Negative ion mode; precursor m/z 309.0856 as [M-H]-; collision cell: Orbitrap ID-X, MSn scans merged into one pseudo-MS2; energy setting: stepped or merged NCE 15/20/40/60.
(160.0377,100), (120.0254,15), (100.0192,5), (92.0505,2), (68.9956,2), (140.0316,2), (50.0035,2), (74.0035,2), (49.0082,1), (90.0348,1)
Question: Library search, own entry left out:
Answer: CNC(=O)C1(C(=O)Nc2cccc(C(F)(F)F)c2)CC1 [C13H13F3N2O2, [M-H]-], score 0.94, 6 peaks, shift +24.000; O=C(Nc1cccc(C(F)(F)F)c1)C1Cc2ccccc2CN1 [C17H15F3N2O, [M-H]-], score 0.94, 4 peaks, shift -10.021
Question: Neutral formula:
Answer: C15H13F3N2O2
Question: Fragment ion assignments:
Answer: 160.0377 C7H5F3N-; 120.0254 C7H3FN-; 100.0192 C7H2N-
Question: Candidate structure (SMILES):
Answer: c1(NC(=O)OCCc2ccccn2)cccc(C(F)(F)F)c1
Question: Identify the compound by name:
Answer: 2-(2-pyridinyl)ethyl 3-(trifluoromethyl)phenylcarbamate
